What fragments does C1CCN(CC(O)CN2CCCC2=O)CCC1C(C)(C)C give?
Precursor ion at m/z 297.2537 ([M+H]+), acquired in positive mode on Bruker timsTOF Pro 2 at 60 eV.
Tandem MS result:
strong (>30%): 70.065 [C4H8N+] 98.060 [C5H8NO+]
medium (5-30%): 68.049 [C4H6N+] 69.033 [C4H5O+] 84.081 [C5H10N+] 86.060 [C4H8NO+] 96.081 [C6H10N+] 124.075 [C7H10NO+] 142.087 [C7H12NO2+] 194.191 [C13H24N+]
weak (<5%): 80.050 [C5H6N+] 122.060 [C7H8NO+]
CCS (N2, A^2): 174.7
